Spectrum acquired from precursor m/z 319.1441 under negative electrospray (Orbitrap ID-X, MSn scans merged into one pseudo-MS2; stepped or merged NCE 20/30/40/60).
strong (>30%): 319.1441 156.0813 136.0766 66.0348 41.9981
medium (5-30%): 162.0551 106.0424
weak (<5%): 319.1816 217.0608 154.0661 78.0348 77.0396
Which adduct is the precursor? [M-H]-
What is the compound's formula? C20H20N2O2
Formula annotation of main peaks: 162.0551 C9H8NO2-; 156.0813 C11H10N-; 154.0661 C11H8N-; 136.0766 C8H10NO-; 106.0424 C7H6O-; 77.0396 C6H5-; 66.0348 C4H4N-; 41.9981 CNO-
Candidate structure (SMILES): O=C(NCCc1ccc(O)cc1)C(c1ccccc1)n1cccc1
